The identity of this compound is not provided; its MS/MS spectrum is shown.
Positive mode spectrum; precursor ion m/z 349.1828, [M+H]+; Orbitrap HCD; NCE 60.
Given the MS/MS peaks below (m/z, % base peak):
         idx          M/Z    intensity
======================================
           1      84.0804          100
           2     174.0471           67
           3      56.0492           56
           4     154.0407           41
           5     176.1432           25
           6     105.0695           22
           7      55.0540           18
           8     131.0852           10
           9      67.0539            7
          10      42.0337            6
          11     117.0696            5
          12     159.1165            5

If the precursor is [M+H]+, then M = 349.1828 - 1.0073 = 348.1755 Da.
Tolerance 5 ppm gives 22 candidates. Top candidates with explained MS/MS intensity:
C12H24N6O6 -0.6 ppm, 83%
C18H22F2N4O -1.9 ppm, 100%
C20H26ClFN2 -3.8 ppm, 100%
C13H20N10O2 -4.4 ppm, 100%
Fragments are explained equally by C18H22F2N4O and C13H20N10O2; identified formula C18H22F2N4O (-1.9 ppm, RDBE 9).
Formulas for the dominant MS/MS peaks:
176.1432 C12H18N+, loss of C6H5F2N3O
174.0471 C6H6F2N3O+, loss of C12H17N
154.0407 C6H5FN3O+, loss of C12H18FN
84.0804 C5H10N+, loss of C13H13F2N3O; tetrahydropyridinium (piperidine type)
56.0492 C3H6N+, loss of C15H17F2N3O
Rough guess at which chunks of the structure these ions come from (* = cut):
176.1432 *N1CCC(c2ccccc2C)CC1
174.0471 *C(=O)Nc1ccn(CC(F)F)n1
84.0804 *C1CCN(*)CC1
The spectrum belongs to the C18H22F2N4O compound Cc1ccccc1C1CCN(C(=O)Nc2ccn(CC(F)F)n2)CC1.
